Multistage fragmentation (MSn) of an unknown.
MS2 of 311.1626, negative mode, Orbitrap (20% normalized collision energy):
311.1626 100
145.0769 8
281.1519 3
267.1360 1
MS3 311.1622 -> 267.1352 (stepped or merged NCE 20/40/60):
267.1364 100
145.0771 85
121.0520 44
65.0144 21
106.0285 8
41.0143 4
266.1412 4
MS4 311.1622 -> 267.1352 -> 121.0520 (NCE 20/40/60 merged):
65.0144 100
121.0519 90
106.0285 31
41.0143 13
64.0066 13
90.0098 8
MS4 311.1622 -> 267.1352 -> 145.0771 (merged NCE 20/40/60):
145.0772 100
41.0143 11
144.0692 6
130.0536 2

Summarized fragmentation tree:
C16H19N6O- -(C2H4O)-> C14H15N6-
Adduct	[M-H]-
Formula	C16H20N6O
Name	2-((6-((3,5-dimethylphenyl)amino)-1-methyl-1H-pyrazolo[3,4-d]pyrimidin-4-yl)amino)ethanol
Smiles	c1(Nc2cc(C)cc(C)c2)nc(NCCO)c2cnn(C)c2n1
